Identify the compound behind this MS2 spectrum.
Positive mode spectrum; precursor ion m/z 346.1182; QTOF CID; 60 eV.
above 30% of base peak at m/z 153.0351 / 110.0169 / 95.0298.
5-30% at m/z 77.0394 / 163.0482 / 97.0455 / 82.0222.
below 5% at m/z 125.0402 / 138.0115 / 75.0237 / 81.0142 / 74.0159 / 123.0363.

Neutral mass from [M+H]+: 346.1182 - 1.0073 = 345.1109 Da.
Against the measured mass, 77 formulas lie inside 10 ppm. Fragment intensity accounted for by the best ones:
C10H13F2N9O3 -0.1 ppm, 100%
C8H15F4N9S +0.6 ppm, 100%
C16H19F3NO2P +1.1 ppm, 100%
C15H15F4N3O2 +2.6 ppm, 100%
C13H12FN9O2 +3.3 ppm, 100%
Fragment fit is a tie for C15H15F4N3O2 and C10H13F2N9O3. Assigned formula C15H15F4N3O2 (+2.6 ppm, RDBE 8).
Interpreting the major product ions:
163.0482 C6H6F3N2+, loss of C9H10FNO2
153.0351 C8H6FO2+, loss of C7H10F3N3
125.0402 C7H6FO+, loss of C8H10F3N3O
Fragment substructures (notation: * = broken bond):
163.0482 *Cc1nccn1CC(F)(F)F
153.0351 *C(=O)c1ccc(OC)cc1F
125.0402 *c1ccc(OC)cc1F
Everything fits 2-fluoro-4-methoxy-N-methyl-N-{[1-(2,2,2-trifluoroethyl)-1H-imidazol-2-yl]methyl}benzamide, C15H15F4N3O2, SMILES N(C)(Cc1nccn1CC(F)(F)F)C(=O)c1ccc(OC)cc1F.
